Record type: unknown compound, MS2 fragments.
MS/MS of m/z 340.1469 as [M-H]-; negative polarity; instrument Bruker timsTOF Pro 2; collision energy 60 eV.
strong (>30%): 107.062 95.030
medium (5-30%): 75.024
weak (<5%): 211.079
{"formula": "C19H20FN3O2", "smiles": "C1(C(=O)Nc2cccc(C)n2)CCCN(C(=O)c2cccc(F)c2)C1", "name": "1-(3-fluorobenzoyl)-N-(6-methylpyridin-2-yl)piperidine-3-carboxamide"}
